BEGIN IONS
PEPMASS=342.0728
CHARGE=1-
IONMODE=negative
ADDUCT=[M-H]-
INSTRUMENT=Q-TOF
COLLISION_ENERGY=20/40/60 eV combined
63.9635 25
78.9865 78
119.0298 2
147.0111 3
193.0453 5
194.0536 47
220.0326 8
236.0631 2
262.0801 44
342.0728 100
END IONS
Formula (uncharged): C14H15F2N3O3S
Give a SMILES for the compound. CS(=O)(=O)CCCC(=O)Nc1cc(-c2cccc(F)c2F)n[nH]1
Name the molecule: N-[3-(2,3-difluorophenyl)-1H-pyrazol-5-yl]-4-methanesulfonylbutanamide
